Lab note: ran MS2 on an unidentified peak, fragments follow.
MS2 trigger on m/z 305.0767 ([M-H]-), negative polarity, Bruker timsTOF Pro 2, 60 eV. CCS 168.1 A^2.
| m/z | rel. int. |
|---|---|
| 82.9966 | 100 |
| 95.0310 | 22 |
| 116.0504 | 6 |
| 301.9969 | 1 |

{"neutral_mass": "306.0838", "fragments": "116.0504 C8H6N-, 95.0310 C6H4F-, 82.9966 C4H3S-", "formula": "C15H15FN2O2S", "rdbe": "9", "smiles": "CN(Cc1ccc(F)cc1)C(=O)CNC(=O)c1cccs1"}
